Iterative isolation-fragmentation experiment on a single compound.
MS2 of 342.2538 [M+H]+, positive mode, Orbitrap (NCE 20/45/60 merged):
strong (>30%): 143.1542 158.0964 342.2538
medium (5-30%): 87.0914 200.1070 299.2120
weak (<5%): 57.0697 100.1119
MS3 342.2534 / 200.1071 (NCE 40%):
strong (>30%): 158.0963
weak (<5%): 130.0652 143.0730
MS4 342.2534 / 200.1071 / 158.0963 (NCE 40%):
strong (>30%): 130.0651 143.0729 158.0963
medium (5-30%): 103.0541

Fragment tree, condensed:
C21H32N3O+, minus C8H18N2 gives C13H14NO+, minus C2H2O gives C11H12N+
Question: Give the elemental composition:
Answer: C21H31N3O
Question: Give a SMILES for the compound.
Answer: CCn1ccc2ccc(CCC(=O)N3CCN(CC(C)C)CC3)cc21
Question: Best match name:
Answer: 3-(1-ETHYL-1H-INDOL-6-YL)-1-[4-(2-METHYLPROPYL)PIPERAZIN-1-YL]PROPAN-1-ONE
